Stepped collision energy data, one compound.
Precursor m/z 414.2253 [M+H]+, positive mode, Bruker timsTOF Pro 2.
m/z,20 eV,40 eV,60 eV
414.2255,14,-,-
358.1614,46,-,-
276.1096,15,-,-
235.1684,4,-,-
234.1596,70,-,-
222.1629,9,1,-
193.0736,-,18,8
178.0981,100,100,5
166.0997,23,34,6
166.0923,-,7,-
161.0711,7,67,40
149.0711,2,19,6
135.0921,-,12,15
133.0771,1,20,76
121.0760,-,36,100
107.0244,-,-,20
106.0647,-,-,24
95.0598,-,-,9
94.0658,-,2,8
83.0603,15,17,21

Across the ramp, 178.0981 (C9H12N3O+) is the base peak at the low end and 121.0760 (C7H9N2+) at the high end.
{"fragments": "358.1614 C16H20N7O3+; 276.1096 C12H14N5O3+; 234.1596 C13H20N3O+; 193.0736 C8H9N4O2+; 178.0981 C9H12N3O+; 166.0997 C8H12N3O+; 161.0711 C9H9N2O+; 149.0711 C8H9N2O+", "formula": "C20H27N7O3", "smiles": "Cn1cc(C2C(CNc3c(C#N)c(=O)n(C)c(=O)n3C)CC(=O)N2C(C)(C)C)cn1"}
